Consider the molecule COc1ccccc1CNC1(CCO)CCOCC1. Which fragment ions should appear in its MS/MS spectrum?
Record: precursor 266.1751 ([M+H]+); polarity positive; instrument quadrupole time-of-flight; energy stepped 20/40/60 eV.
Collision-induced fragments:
M/Z | 65.039 | 77.039 | 79.054 | 81.070 | 91.054 | 93.070 | 121.065 | 138.092 | 266.176
norm. int. | 4 | 7 | 4 | 7 | 79 | 11 | 100 | 6 | 18
label | C5H5+ | C6H5+ | C6H7+ | C6H9+ | C7H7+ | C7H9+ | C8H9O+ | C8H12NO+ | C15H24NO3+
